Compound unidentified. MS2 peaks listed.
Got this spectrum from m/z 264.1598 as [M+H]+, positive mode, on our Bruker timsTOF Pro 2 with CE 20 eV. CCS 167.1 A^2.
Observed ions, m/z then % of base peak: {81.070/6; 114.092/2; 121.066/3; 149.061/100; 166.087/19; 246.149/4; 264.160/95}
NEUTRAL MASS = 263.1521
PRECURSOR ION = C15H22NO3+
FRAGMENTS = 246.149 C15H20NO2+; 166.087 C9H12NO2+; 149.061 C9H9O2+; 121.066 C8H9O+; 81.070 C6H9+
NEUTRAL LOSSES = H2O (water) to 246.149
FORMULA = C15H21NO3
RDBE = 6
GROUPS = ester; alcohol; methoxy; secondary amine; benzene ring
SMILES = COC(=O)c1ccc(CNC2CCCC2CO)cc1
